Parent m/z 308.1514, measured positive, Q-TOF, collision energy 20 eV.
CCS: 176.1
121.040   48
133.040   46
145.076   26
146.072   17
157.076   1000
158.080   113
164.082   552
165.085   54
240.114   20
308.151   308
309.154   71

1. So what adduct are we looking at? [M+H]+
2. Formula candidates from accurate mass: C17H17N5O (+2.6 ppm), C13H22FNO6 (+3.3 ppm), C12H17F4N5 (+6.9 ppm), C11H22ClN5O3 (+9.8 ppm); 24 CHNOPSFCl formulas within 10 ppm
3. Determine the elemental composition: C17H17N5O
4. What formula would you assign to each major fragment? 164.082 C8H10N3O+, 157.076 C10H9N2+, 133.040 C7H5N2O+, 121.040 C6H5N2O+
5. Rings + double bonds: 12
6. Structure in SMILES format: CNC(=O)c1cccnc1NCc1ccc(-n2cccn2)cc1
